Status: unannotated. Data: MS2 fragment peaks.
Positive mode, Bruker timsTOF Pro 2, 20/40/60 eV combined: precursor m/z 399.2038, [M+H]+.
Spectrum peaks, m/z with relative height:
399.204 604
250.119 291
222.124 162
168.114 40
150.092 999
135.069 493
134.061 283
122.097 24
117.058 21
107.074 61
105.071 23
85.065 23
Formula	C21H26N4O4
Smiles	COc1ccc(C)cc1N1CC(C(=O)Nc2cnn(CC3CCCO3)c2)CC1=O
Name	1-(2-methoxy-5-methylphenyl)-5-oxo-N-{1-[(oxolan-2-yl)methyl]-1H-pyrazol-4-yl}pyrrolidine-3-carboxamide
